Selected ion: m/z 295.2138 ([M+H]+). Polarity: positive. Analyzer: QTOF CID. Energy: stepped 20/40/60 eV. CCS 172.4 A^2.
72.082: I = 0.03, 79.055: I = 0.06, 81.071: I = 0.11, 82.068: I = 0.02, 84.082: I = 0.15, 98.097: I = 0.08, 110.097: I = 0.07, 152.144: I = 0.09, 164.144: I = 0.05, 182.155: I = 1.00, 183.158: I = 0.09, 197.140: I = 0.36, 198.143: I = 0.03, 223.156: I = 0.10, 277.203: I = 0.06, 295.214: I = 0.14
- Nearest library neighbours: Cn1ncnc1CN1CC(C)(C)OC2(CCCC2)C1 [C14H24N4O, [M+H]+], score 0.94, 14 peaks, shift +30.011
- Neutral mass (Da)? 294.2056
- Assigned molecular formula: C15H26N4O2
- Tentative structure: CN(C)c1noc(CN2CC(C)(C)OC3(CCCC3)C2)n1
